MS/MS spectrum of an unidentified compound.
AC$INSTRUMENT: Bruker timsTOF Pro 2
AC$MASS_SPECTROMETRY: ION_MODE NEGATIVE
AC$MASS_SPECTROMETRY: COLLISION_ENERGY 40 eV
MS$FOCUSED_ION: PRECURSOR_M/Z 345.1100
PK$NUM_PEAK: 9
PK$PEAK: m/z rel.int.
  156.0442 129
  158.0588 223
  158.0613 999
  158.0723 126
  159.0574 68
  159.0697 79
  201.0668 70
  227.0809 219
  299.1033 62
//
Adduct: [M+HCOO]-
Formula: C16H16N2O4
Smiles: Cc1c(C(=O)NC2CC(C(=O)O)C2)[nH]c(=O)c2ccccc12
